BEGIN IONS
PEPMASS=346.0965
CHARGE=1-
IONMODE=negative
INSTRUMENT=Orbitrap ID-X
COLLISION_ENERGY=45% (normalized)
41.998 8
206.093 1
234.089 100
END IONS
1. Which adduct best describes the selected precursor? [M-H]-
2. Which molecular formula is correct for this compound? C17H18ClN3O3
3. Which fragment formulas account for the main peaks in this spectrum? 234.089 C11H12N3O3-; 41.998 CNO-
4. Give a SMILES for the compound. O=C1NC2=C(C(=O)N(CC3CCCO3)C2)C(c2ccccc2Cl)N1
